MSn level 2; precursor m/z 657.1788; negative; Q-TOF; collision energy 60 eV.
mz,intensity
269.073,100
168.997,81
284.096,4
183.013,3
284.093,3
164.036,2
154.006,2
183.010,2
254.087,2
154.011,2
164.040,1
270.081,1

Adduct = [2M-H]-
Neutral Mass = 329.0933
Formula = C14H19NO6S
Precursor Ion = C28H37N2O12S2-
Fragments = 284.096 C13H18NO4S-, 183.013 C8H7O3S-, 168.997 C7H5O3S-
Smiles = c1(S(=O)(=O)N2CCOCC2C)ccc(OC)c(CC(=O)O)c1
